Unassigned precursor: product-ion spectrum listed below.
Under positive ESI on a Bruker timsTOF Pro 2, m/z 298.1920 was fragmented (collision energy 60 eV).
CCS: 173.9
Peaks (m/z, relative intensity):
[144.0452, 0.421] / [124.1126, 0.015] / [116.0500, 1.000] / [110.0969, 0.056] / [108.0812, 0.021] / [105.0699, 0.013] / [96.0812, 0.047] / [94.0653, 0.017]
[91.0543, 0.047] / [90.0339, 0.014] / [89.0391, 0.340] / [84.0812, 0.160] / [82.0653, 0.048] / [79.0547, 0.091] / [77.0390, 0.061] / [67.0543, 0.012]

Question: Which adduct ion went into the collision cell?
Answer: [M+H]+
Question: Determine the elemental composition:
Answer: C18H23N3O
Question: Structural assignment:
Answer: c1(C(=O)N2CCCC2C2CCCN2C)cccc(CC#N)c1
Question: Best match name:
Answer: 2-(3-{1'-methyl-[2,2'-bipyrrolidine]-1-carbonyl}phenyl)acetonitrile
